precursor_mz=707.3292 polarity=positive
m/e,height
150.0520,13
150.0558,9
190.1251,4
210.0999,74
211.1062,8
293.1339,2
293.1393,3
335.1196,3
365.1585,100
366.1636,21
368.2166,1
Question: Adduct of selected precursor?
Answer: [2M+Na]+
Question: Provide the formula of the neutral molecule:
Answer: C18H22N4O3
Question: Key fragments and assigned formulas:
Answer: 365.1585 C18H22N4NaO3+, 210.0999 C11H13N3Na+, 150.0558 C8H8NO2+
Question: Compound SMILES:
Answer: O=C(CN1CCCC1C(=O)O)NCc1ccccc1Cn1cccn1
Question: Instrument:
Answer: Bruker timsTOF Pro 2
Question: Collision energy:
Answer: 60 eV
Question: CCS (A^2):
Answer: 254.6
